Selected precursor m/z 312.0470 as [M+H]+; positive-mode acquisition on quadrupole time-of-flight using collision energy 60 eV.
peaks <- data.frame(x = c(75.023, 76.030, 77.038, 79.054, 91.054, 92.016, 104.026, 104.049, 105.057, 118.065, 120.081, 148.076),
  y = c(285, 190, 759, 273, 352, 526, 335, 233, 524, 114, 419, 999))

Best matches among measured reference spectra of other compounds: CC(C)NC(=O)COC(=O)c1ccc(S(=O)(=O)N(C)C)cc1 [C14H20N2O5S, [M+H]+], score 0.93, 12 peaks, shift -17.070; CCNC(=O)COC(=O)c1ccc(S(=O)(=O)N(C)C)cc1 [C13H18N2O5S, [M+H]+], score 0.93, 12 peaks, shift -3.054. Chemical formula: C12H13N3O3S2. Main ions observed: 92.016 C2H6NOS+; 77.038 C6H5+; 75.023 C6H3+. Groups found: amide; sulfonamide; benzene ring; thiazole. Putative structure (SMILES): CN(C)S(=O)(=O)c1ccc(C(=O)Nc2nccs2)cc1.
